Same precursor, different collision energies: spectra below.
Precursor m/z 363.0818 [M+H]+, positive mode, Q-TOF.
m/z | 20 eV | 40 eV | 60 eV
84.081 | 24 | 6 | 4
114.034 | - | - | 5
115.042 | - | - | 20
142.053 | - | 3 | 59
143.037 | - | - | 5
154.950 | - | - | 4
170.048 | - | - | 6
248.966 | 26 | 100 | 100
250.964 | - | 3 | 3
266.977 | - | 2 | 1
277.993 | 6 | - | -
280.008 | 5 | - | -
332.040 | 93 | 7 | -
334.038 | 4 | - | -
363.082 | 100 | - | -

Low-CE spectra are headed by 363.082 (C16H20BrN4O+); high-CE spectra are headed by 248.966 (C10H6BrN2O+).
1. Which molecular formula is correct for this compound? C16H19BrN4O
2. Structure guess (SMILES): CNC1CCCN(C(=O)c2ccn(-c3cccc(Br)c3)n2)C1
